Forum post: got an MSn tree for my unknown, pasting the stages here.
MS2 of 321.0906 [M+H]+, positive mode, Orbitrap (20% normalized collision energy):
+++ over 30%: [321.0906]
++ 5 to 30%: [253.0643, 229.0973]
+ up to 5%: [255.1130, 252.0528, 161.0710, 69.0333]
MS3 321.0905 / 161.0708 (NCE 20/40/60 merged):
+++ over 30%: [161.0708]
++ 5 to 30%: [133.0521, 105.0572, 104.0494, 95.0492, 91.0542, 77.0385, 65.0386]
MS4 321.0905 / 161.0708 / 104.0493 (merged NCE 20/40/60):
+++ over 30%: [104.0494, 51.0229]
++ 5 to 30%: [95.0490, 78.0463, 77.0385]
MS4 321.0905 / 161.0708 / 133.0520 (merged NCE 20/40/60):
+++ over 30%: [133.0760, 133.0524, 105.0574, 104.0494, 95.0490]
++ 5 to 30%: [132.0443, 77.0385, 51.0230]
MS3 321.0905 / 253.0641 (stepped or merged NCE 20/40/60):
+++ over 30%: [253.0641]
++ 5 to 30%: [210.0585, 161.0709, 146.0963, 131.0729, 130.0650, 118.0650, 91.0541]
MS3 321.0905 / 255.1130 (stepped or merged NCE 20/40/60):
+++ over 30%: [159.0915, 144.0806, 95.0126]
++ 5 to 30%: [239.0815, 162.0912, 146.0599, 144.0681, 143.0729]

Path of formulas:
C15H17N2O4S+, minus C6H8O3S gives C9H9N2O+, minus C2H3NO gives C7H6N+
C15H17N2O4S+, minus C6H8O3S gives C9H9N2O+, minus CH2N gives C8H7NO+
C15H17N2O4S+, minus C4H4O gives C11H13N2O3S+
C15H17N2O4S+, minus H2O2S gives C15H15N2O2+
formula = C15H16N2O4S
smiles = Cc1ccc(N2CCCS2(=O)=O)cc1NC(=O)c1ccco1
